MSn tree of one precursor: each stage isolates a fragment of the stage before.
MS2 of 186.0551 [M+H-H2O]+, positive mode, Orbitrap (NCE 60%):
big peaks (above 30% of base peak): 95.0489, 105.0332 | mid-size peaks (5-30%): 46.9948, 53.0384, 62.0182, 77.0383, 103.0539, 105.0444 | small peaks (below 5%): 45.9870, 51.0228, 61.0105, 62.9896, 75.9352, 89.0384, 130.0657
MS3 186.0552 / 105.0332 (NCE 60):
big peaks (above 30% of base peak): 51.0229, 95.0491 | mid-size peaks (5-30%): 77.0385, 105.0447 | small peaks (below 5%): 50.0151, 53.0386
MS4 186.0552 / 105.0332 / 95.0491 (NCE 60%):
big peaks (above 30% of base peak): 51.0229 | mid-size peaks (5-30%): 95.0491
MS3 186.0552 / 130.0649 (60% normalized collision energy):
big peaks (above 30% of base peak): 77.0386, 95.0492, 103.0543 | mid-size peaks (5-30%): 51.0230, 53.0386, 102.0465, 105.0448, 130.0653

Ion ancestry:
C11H8NO2+, minus C2O2 gives C9H8N+
Formula: C11H9NO3
Smiles: o1c(C)nc(C(=O)O)c1-c1ccccc1
